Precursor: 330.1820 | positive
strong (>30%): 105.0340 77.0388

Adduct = [M+H]+
Formula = C18H23N3O3
Smiles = CC1C(=O)NCCN1C(=O)C1CCCN(C(=O)c2ccccc2)C1
Instrument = Bruker timsTOF Pro 2
Collision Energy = 60 eV
Ccs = 180.5
